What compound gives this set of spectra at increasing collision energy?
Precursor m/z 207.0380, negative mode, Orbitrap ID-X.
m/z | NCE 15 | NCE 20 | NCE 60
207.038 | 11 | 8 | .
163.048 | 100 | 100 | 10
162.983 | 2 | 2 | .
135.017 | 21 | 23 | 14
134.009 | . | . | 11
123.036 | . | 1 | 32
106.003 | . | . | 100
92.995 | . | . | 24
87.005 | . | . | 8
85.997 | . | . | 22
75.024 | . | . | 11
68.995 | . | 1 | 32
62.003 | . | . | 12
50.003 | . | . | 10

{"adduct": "[M-H]-", "formula": "C7H7F3N2O2", "smiles": "CCn1ncc(C(=O)O)c1C(F)(F)F"}
